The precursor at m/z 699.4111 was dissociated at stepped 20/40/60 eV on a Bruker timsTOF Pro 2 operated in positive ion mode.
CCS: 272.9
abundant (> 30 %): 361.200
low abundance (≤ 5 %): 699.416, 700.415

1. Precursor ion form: [2M+Na]+
2. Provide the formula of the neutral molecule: C20H26N4O
3. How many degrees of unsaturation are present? 10
